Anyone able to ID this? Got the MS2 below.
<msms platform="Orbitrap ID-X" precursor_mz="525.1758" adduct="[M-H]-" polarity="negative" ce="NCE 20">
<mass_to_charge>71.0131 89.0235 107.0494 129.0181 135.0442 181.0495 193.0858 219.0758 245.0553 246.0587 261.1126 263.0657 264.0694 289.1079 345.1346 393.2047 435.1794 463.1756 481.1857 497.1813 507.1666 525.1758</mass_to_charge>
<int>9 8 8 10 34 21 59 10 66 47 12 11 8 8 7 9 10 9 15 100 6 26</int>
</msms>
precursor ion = C28H29O10-
fragments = 497.1813 C27H29O9-; 481.1857 C27H29O8-; 463.1756 C27H27O7-; 435.1794 C26H27O6-; 393.2047 C25H29O4-; 261.1126 C15H17O4-; 135.0442 C8H7O2-; 71.0131 C3H3O2-
formula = C28H30O10
np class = Terpenoids > Steroids > Ergostane steroids
name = Physalin F
smiles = CC12CC3OC(=O)C1COC14OC5(C2C1=O)C(O)(CCC1C4CC2OC24CC=CC(=O)C14C)C(=O)OC35C
